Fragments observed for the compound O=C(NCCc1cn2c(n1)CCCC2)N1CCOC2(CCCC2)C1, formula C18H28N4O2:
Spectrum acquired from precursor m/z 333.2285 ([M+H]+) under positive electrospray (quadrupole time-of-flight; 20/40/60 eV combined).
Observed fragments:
          m/z    norm. int.    Annotation
      107.061             5       C6H7N2+
      108.068             3       C6H8N2+
      136.100             9      C8H12N2+
      149.108            22      C9H13N2+
      192.114           100    C10H14N3O+
      333.229            10   C18H29N4O2+
